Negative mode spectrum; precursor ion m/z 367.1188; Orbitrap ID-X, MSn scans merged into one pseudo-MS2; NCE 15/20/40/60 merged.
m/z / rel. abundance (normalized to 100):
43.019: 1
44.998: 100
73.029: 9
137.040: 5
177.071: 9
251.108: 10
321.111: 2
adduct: [M+HCOO]-
neutral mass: 322.1192
candidate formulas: C12H20ClFN4O3 (-0.6 ppm), C12H22N2O6S (+2.3 ppm), C15H18F4O3 (+4.3 ppm), C14H27O2PS2 (+4.9 ppm); 30 CHNOPSFCl formulas within 5 ppm
formula: C15H18F4O3
groups: alcohol, benzene ring, trifluoromethyl, aryl fluoride
smiles: c1c(F)cc(C(C)(C)CC(O)(CO)C(F)(F)F)c2c1CCO2
